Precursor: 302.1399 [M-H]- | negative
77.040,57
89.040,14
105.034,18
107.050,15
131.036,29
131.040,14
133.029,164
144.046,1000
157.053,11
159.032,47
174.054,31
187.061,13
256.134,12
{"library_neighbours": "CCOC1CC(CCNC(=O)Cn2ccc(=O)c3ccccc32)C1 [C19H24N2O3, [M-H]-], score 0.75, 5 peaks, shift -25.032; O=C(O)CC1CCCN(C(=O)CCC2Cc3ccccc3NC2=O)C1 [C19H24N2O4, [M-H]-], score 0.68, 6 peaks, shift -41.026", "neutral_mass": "303.1471", "formula": "C17H21NO4", "smiles": "COc1ccccc1C(=O)N1C(C(=O)O)CC2CCCCC21", "instrument": "Bruker timsTOF Pro 2", "collision_energy": "40 eV", "ccs": "173.0"}
